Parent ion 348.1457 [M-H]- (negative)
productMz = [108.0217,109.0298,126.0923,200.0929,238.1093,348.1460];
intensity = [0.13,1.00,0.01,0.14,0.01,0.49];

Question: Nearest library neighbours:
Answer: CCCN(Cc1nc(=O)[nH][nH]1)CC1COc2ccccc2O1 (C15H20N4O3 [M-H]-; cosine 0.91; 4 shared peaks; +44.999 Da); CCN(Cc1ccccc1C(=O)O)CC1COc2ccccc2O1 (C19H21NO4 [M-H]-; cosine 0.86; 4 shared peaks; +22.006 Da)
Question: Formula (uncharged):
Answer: C18H23NO6
Question: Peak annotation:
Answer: 200.0929 C9H14NO4-; 109.0298 C6H5O2-; 108.0217 C6H4O2-
Question: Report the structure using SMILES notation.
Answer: N(CCC)(CC1COc2ccccc2O1)C(=O)C1CCC(C(=O)O)O1
Question: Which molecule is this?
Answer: rac-(2R,5S)-5-{[(2,3-dihydro-1,4-benzodioxin-2-yl)methyl](propyl)carbamoyl}oxolane-2-carboxylic acid
Question: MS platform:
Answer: Bruker timsTOF Pro 2
Question: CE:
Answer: 20/40/60 eV combined
Question: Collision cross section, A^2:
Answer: 183.5
